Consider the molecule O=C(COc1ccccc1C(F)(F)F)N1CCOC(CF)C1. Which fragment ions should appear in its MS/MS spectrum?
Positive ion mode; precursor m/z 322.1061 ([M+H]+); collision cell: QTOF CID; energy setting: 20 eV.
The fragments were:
intense [>30%] at m/z 302.100 [C14H15F3NO3+].
moderate [5-30%] at m/z 132.083 [C6H11FNO+],274.105 [C13H15F3NO2+].
faint [<5%] at m/z 160.077 [C7H11FNO2+],322.106 [C14H16F4NO3+].
CCS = 164.3
